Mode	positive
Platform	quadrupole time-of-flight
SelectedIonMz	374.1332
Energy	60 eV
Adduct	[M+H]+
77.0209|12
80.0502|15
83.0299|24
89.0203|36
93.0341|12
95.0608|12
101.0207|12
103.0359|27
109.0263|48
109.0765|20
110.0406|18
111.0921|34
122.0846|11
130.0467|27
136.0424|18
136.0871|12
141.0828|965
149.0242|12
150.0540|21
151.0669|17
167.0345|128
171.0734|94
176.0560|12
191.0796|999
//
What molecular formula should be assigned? C16H18F3N3O4. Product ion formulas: 191.0796 C8H10F3N2+, 167.0345 C8H7O4+, 111.0921 C6H11N2+. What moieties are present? carboxylic acid; amide; furan; pyrazole; trifluoromethyl. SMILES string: CCc1oc(C(=O)NC(c2c(C)nn(C)c2C)C(F)(F)F)cc1C(=O)O.
